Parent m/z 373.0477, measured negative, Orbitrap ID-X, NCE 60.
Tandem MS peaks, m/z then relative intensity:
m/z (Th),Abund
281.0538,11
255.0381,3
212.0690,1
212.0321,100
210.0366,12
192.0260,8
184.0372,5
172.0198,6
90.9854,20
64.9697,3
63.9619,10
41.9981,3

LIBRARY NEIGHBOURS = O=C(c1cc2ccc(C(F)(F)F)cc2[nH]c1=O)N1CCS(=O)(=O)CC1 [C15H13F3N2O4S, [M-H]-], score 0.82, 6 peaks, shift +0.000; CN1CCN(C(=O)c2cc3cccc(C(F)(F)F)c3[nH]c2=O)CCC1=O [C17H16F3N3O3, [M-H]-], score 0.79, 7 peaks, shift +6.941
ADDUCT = [M-H]-
NEUTRAL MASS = 374.0548
FORMULA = C15H13F3N2O4S
PRECURSOR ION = C15H12F3N2O4S-
DIAGNOSTIC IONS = 41.9981 = cyanate
GROUPS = amide, sulfone, benzene ring, pyridine, trifluoromethyl
SMILES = O=C(c1cc2cccc(C(F)(F)F)c2[nH]c1=O)N1CCS(=O)(=O)CC1
NAME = 4-[2-oxo-8-(trifluoromethyl)-1,2-dihydroquinoline-3-carbonyl]-1lambda6-thiomorpholine-1,1-dione
